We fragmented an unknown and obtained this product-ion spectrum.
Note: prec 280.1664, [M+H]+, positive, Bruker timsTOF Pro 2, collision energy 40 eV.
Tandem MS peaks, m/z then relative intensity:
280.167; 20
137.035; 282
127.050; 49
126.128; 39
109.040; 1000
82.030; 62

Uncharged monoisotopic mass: 279.1583. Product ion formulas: 137.035 C6H5N2O2+, 109.040 C5H5N2O+, 82.030 C4H4NO+. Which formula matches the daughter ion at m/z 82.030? C4H4NO+. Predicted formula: C14H21N3O3. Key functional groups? amide; alcohol; methoxy; pyrrolidine; pyrimidine. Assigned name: [1-(5-methoxypyrimidine-2-carbonyl)-3-propylpyrrolidin-3-yl]methanol. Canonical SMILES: CCCC1(CO)CCN(C(=O)c2ncc(OC)cn2)C1.
